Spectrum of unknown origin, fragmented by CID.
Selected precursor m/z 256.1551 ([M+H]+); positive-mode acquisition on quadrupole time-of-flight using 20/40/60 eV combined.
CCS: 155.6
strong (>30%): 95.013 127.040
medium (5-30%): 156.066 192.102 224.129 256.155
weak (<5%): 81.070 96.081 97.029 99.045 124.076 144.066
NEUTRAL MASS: 255.1471
PRECURSOR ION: C13H22NO4+
FORMULA: C13H21NO4
SMILES: COC(=O)C1(C(=O)N2CCC(C)C(OC)C2)CC1
